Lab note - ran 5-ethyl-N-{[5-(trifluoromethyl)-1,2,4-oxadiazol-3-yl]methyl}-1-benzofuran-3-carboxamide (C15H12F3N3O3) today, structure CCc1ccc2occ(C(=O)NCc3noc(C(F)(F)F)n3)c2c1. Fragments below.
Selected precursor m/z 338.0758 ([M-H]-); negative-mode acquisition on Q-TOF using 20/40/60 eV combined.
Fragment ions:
136.9965 ... 100.0% / 338.0771 ... 9.3% / 86.9991 ... 7.1% / 68.9945 ... 6.0% / 145.0658 ... 2.3%
